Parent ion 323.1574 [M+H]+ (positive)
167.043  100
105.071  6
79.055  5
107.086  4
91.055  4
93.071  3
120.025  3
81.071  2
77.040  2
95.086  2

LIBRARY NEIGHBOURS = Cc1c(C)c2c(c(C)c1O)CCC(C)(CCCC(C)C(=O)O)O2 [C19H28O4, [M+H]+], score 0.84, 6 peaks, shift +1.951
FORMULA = C17H20F2N2O2
RDBE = 8
SMILES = C1CC2(CCO1)CCC(CNc1c(F)cc(C#N)cc1F)C2O
INSTRUMENT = Bruker timsTOF Pro 2
COLLISION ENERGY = 40 eV
CCS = 174.8
